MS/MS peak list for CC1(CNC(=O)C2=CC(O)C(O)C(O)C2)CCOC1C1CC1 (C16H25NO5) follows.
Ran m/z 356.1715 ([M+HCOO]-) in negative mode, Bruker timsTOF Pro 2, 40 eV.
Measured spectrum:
strong (above 30% of base peak): 236.1293	274.1452
medium (5-30%): 93.0348	111.0450	264.1604
weak (below 5%): 81.0341	85.0296	136.0392	208.1325	238.1464	250.1446	292.1566
CCS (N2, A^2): 184.3
